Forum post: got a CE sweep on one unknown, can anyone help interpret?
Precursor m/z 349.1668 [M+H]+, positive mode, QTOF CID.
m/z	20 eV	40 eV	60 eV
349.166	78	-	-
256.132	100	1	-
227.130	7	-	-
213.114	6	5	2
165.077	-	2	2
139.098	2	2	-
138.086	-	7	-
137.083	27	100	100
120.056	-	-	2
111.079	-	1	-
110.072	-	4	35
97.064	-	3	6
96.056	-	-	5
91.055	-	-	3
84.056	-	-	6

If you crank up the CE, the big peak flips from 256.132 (C16H18NO2+) to 137.083 (C6H9N4+).
- Elemental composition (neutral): C20H20N4O2
- Structure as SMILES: Cc1nnc2n1CCN(C(=O)C(Oc1ccccc1)c1ccccc1)C2
- Compound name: 1-{3-methyl-5H,6H,7H,8H-[1,2,4]triazolo[4,3-a]pyrazin-7-yl}-2-phenoxy-2-phenylethan-1-one
